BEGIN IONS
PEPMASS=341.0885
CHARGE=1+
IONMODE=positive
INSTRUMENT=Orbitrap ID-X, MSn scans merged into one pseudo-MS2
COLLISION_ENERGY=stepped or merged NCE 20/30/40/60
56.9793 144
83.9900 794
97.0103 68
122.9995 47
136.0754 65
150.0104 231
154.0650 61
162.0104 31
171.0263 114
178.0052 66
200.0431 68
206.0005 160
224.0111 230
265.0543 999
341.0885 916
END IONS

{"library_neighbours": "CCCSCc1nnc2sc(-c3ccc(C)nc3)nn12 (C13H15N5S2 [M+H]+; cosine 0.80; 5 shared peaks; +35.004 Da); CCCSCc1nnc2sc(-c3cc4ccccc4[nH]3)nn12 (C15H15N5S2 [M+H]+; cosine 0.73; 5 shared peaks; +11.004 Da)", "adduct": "[M+H]+", "formula": "C17H16N4S2", "rdbe": "12", "smiles": "CCCSCc1nnc2sc(-c3ccc4ccccc4c3)nn12"}
